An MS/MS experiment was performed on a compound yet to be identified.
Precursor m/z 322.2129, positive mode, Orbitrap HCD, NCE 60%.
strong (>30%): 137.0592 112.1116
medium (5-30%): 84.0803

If [M+H]+ is correct, the neutral compound is 322.2129 - 1.0073 = 321.2056 Da.
8 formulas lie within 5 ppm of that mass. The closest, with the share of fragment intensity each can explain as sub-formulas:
C10H27N9OS -0.9 ppm, 28%
C17H27N3O3 +1.2 ppm, 100%
C15H29F2N3S +1.9 ppm, 28%
C14H28FN3O4 -2.4 ppm, 28%
C12H28ClN7O +3.9 ppm, 100%
Tie-break: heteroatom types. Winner C17H27N3O3 (+1.2 ppm, RDBE 6); runner-up C12H28ClN7O needs more element kinds.
Identify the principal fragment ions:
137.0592 C8H9O2+, loss of C9H19N3O
112.1116 C7H14N+, loss of C10H14N2O3
84.0803 C5H10N+, loss of C12H18N2O3
Which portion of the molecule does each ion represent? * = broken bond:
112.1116 *CC1CCCN1CC
What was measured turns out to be CCN1CCCC1CNCc1ccc(OCC(N)=O)c(OC)c1, i.e. C17H27N3O3.
